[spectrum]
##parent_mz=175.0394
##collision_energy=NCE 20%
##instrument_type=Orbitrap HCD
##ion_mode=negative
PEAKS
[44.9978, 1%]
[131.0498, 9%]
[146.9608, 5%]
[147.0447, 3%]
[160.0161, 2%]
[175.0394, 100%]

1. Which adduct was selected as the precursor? [M-H]-
2. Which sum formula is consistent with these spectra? C10H8O3
3. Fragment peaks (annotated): 131.0498 C9H7O-
4. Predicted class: Hydroxycoumarins
5. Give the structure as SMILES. Cc1cc(=O)oc2ccc(O)cc12
6. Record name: 6-Hydroxy-4-methylcoumarin
